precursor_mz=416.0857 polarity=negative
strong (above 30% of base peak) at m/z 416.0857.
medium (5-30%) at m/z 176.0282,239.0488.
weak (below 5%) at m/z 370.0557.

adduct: [M-H]-
candidate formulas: C18H19N5O3S2 (+0.1 ppm), C20H14F3N3O4 (-1.6 ppm), C27H16NO2P (+2.7 ppm), C17H23NO7S2 (+3.3 ppm); 112 CHNOPSFCl formulas within 5 ppm
formula: C18H19N5O3S2
fragments: 239.0488 C10H11N2O3S-
smiles: Cc1ccc(S(N)(=O)=O)cc1C(=O)N1CCN(c2ncnc3sccc23)CC1
instrument: Orbitrap ID-X
collision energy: NCE 20%
